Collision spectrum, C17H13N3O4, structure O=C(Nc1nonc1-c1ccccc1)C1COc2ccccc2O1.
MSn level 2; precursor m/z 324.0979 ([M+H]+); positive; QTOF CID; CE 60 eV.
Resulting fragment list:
{"masses": [76.030,77.039,79.054,81.033,103.042,105.034,107.049,109.029,116.050,135.045], "heights": [2,100,12,17,19,32,16,15,5,41], "annotation": ["C6H4+","C6H5+","C6H7+","C5H5O+","C7H5N+","C7H5O+","C7H7O+","C6H5O2+","C8H6N+","C8H7O2+"]}
Collision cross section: 165.7
